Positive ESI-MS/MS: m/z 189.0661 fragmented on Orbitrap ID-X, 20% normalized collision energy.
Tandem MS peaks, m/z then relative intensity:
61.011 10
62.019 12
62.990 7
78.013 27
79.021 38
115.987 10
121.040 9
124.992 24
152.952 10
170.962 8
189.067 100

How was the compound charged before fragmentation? [M+H-H2O]+. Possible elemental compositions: C10H10N2O3 (+1.2 ppm), C8H12F2N2S (+2.2 ppm), C7H11FN2O4 (-4.4 ppm). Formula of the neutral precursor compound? C10H10N2O3. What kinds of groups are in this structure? carboxylic acid; amide; pyridine. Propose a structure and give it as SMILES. O=C(O)C1CC1C(=O)Nc1ccncc1. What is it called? rac-(1r,2s)-2-[(pyridin-4-yl)carbamoyl]cyclopropane-1-carboxylic acid.
